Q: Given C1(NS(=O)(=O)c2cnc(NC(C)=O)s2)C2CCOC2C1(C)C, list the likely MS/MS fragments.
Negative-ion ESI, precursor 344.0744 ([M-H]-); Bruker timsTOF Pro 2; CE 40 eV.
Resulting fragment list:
High, >30%: 204.070 [C8H14NO3S-]
Mid, 5-30%: 95.979 [C3N2S-] / 113.990 / 138.997 [C5H3N2OS-] / 156.000 / 186.060 [C8H12NO2S-]
Low, <5%: 63.963 [O2S-] / 64.971 [HO2S-] / 110.098 [C7H12N-] / 112.982
CCS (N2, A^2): 175.7
